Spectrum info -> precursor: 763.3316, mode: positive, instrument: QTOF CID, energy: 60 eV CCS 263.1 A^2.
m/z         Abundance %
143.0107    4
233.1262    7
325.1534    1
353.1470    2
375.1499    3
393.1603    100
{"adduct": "[2M+Na]+", "formula": "C18H24F2N2O4", "smiles": "C(=O)(NCC(=O)NCC1(O)CCCCCC1)c1ccccc1OC(F)F", "name": "2-{[2-(difluoromethoxy)phenyl]formamido}-N-[(1-hydroxycycloheptyl)methyl]acetamide"}
